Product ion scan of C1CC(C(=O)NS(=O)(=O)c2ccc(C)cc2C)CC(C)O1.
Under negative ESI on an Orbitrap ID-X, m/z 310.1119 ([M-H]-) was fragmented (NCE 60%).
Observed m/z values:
41.9982 999
63.9621 275
79.9813 42
105.0708 183
120.0819 44
121.0657 406
169.0328 262
184.0435 175
292.0997 63
292.1030 46
